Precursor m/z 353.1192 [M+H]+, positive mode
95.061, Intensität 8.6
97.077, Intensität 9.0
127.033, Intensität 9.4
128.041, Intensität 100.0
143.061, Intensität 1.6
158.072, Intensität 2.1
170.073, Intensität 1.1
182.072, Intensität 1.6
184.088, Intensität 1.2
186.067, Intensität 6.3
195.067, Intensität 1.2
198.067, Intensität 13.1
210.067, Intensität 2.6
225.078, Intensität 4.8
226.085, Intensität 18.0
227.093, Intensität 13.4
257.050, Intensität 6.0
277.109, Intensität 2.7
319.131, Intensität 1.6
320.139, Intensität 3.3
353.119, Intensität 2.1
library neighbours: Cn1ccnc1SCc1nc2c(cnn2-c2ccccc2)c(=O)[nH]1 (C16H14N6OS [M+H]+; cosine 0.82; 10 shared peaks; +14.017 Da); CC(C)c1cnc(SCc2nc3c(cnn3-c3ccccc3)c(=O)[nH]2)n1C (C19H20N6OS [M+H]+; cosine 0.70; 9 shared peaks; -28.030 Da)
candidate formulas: C19H19F3OS (+3.0 ppm), C17H16N6OS (+3.7 ppm), C22H18F2S (+6.2 ppm); 100 CHNOPSFCl formulas within 10 ppm
formula: C17H16N6OS
fragments: 227.093 C12H11N4O+, 226.085 C12H10N4O+, 128.041 C5H8N2S+
rdbe: 13
smiles: Cc1nc(SCc2nc3c(cnn3-c3ccccc3)c(=O)[nH]2)[nH]c1C
instrument: Bruker timsTOF Pro 2
collision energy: 40 eV
ccs: 179.4
